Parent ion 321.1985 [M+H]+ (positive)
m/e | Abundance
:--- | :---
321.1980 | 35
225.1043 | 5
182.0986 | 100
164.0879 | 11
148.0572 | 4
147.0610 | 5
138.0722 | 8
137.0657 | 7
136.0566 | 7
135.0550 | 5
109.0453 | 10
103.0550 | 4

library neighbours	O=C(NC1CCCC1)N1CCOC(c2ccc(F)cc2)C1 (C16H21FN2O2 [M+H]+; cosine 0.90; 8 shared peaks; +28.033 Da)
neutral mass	320.1900
candidate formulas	C20H29ClO (+1.7 ppm), C19H29O2P (+2.2 ppm), C18H25FN2O2 (+3.8 ppm), C21H24N2O (+7.4 ppm), C11H22F2N8O (+8.6 ppm); 21 CHNOPSFCl formulas within 10 ppm
formula	C18H25FN2O2
diagnostic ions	109.0453 = fluorobenzyl
groups	urea, benzene ring, morpholine, aryl fluoride
smiles	CCC1(CNC(=O)N2CCOC(c3cccc(F)c3)C2)CCC1
instrument	Bruker timsTOF Pro 2
collision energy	20/40/60 eV combined
